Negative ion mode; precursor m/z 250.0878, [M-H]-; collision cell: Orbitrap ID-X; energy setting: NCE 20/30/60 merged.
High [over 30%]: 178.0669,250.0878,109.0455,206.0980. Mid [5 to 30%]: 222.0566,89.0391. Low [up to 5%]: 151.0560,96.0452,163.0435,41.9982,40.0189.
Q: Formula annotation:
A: C13H14FNO3
Q: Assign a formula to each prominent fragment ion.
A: 206.0980 C12H13FNO-; 178.0669 C10H9FNO-; 109.0455 C7H6F-
Q: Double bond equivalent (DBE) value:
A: 7
Q: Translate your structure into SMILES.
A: Cc1cc(F)cc(C(=O)NC2(C(=O)O)CCC2)c1
